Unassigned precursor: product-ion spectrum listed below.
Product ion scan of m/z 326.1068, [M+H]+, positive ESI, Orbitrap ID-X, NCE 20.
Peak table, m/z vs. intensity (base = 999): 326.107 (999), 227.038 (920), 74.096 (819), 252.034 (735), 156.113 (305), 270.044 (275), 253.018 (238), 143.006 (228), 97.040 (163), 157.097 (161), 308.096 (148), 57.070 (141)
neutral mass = 325.0993
precursor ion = C15H18ClFN3O2+
fragments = 252.034 C11H8ClFN3O+; 227.038 C10H9ClFN2O+; 74.096 C4H12N+
diagnostic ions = 57.070 = butyl cation
formula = C15H17ClFN3O2
rdbe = 8
groups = amide, benzene ring, aryl fluoride, aryl chloride
smiles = CCCCNC(=O)Cc1noc(Cc2ccc(F)cc2Cl)n1
